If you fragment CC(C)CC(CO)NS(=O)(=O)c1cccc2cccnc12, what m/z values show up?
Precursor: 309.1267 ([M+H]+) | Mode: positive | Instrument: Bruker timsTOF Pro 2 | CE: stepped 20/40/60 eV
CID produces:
(128.0499 999)[C9H6N+] (309.1276 490)[C15H21N2O3S+] (209.0385 351)[C9H9N2O2S+] (192.0119 303)[C9H6NO2S+] (101.0388 133) (77.0388 44)[C6H5+] (102.0373 31)[C4H8NS+] (194.0109 23) (211.0355 22)
